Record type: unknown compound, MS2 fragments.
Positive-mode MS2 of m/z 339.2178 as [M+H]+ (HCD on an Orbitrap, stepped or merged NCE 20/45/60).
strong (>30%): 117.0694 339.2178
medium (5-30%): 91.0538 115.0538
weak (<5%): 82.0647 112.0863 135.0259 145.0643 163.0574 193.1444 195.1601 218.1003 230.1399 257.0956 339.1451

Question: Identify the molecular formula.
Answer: C20H26N4O
Question: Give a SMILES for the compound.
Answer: CCCn1cnnc1C1CCN(C(=O)C2(c3ccccc3)CC2)CC1
Question: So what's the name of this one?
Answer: 1-(1-PHENYLCYCLOPROPANECARBONYL)-4-(4-PROPYL-4H-1,2,4-TRIAZOL-3-YL)PIPERIDINE
